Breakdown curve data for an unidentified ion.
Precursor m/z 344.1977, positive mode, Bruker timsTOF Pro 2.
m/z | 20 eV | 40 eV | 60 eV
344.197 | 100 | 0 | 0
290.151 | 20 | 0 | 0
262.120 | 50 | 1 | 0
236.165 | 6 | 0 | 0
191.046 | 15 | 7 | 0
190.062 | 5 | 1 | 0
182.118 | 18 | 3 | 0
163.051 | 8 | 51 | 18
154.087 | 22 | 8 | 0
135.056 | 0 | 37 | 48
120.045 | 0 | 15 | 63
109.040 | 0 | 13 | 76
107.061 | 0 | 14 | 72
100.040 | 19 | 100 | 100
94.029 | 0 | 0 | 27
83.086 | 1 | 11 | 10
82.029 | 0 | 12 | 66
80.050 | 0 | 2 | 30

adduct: [M+H]+
fragments: 290.151 C15H20N3O3+; 262.120 C13H16N3O3+; 191.046 C9H7N2O3+; 163.051 C8H7N2O2+; 135.056 C7H7N2O+; 109.040 C5H5N2O+; 107.061 C6H7N2+; 94.029 C5H4NO+
formula: C19H25N3O3
smiles: O=C(CCc1nc(-c2ccoc2)no1)N(CC1CC1)C1CCCCC1
